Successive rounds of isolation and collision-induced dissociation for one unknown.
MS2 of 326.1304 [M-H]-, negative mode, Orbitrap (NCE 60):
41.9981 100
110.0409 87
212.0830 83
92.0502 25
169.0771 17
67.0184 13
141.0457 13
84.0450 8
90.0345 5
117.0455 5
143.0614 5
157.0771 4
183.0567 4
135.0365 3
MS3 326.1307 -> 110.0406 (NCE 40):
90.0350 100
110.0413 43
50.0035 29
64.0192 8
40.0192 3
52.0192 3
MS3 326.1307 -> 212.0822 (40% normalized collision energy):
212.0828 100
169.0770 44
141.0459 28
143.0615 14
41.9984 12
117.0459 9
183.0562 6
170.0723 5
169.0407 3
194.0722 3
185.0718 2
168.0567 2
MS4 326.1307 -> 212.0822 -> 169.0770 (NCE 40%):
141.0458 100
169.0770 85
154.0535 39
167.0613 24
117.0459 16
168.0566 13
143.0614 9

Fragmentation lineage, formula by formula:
C18H17FN3O2- -(C12H12N2O2)-> C6H5FN-
C18H17FN3O2- -(C6H7FO)-> C12H10N3O- -(CHNO)-> C11H9N2-
Formula	C18H18FN3O2
Smiles	c1(F)cccc(NC(=O)NC2CCCN(c3ccccc3)C2=O)c1
